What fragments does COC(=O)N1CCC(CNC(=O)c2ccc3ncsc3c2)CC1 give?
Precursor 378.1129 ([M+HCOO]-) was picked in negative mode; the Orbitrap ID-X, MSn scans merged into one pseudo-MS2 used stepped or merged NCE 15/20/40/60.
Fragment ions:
332.107 [100] = C16H18N3O3S-
134.007 [96] = C7H4NS-
44.998 [59] = CHO2-
57.976 [40]
41.998 [18] = CNO-
